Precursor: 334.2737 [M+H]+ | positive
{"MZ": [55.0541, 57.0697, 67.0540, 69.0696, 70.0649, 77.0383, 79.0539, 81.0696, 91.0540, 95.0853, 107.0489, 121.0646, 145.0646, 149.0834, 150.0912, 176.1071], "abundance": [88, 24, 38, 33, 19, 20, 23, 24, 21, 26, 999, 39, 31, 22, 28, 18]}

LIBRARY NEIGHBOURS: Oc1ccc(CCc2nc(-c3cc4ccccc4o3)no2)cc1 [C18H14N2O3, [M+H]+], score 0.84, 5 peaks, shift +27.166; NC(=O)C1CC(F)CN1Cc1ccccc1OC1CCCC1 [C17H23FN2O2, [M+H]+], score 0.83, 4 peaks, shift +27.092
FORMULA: C21H35NO2
FRAGMENTS: 121.0646 C8H9O+, 107.0489 C7H7O+, 69.0696 C5H9+, 67.0540 C5H7+, 55.0541 C4H7+
DIAGNOSTIC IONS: 107.0489 = hydroxybenzyl, 57.0697 = butyl cation
CLASS: Benzene and substituted derivatives / Phenethylamines
SMILES: c1cc(CC(NC)C(O)CCC=CC(C)CC(C)CC)ccc1O
NAME: 4-[(E)-3-Hydroxy-8,10-dimethyl-2-(methylamino)dodec-6-enyl]phenol
REPORTED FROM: Pseudallescheria boydii
INSTRUMENT: Orbitrap ID-X
COLLISION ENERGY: 60% (normalized)
